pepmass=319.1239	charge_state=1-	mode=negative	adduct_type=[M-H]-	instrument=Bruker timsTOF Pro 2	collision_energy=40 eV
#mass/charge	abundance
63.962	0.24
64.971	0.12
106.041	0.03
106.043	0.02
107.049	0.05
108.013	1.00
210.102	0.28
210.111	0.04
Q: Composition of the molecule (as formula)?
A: C15H20N4O2S
Q: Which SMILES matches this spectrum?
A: c1ncc(C)c(NCc2ccc(CS(=O)(=O)N(C)C)cc2)n1
Q: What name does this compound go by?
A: N,N-dimethyl-1-(4-{[(5-methylpyrimidin-4-yl)amino]methyl}phenyl)methanesulfonamide
